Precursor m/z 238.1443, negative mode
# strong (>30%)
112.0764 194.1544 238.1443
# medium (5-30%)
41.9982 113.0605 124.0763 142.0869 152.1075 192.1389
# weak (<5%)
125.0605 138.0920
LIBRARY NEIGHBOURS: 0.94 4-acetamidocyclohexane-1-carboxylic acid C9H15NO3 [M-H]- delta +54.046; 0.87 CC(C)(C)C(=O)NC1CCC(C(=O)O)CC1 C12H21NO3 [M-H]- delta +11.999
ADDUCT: [M-H]-
NEUTRAL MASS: 239.1521
FORMULA: C13H21NO3
FRAGMENTS: 194.1544 C12H20NO-; 192.1389 C12H18NO-; 152.1075 C9H14NO-; 142.0869 C7H12NO2-; 124.0763 C7H10NO-; 113.0605 C6H9O2-; 112.0764 C6H10NO-; 41.9982 CNO-
SMILES: O=C(O)C1CCC(NC(=O)C2CCCC2)CC1
NAME: 4-cyclopentaneamidocyclohexane-1-carboxylic acid
INSTRUMENT: Orbitrap ID-X
COLLISION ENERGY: 45% (normalized)
